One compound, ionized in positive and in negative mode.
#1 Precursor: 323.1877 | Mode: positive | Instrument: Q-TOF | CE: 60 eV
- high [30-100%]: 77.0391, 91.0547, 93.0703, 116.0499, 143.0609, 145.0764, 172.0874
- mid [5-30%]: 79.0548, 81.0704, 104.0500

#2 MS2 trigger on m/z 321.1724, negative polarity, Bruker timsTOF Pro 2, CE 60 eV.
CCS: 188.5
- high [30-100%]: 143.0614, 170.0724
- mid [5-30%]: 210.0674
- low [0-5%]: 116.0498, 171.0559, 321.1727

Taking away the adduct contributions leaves 322.1804 from 323.1877 as [M+H]+, 322.1797 from 321.1724 as [M-H]-.
{"formula": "C19H22N4O", "fragments": "from the [M+H]+ precursor, 172.0874 C10H10N3+; 93.0703 C7H9+; 91.0547 C7H7+; 81.0704 C6H9+; 77.0391 C6H5+", "smiles": "N1C2CCC1CC(CC(=O)Nc1cnc(-c3ccccc3)nc1)C2"}
